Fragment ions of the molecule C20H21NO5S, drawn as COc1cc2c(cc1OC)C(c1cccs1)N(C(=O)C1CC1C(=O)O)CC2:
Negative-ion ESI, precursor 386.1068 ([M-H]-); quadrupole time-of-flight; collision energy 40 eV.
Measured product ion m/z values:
major:
243.037 258.060
moderate:
82.996 227.017 242.040
minor:
84.046 199.022 211.064 215.059 228.067 240.066 242.082 243.091 278.082 279.089 312.070
Ion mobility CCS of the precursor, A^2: 192.2
